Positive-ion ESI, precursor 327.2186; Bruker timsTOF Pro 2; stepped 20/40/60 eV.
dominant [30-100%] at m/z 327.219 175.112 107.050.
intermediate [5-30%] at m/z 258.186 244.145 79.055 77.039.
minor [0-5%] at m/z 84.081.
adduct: [M+H]+
formula: C19H26N4O
fragments: 175.112 C12H15O+, 107.050 C7H7O+, 77.039 C6H5+
smiles: c1cc(CN2CCC(n3cncn3)CC2)cc(OC2CCCC2)c1
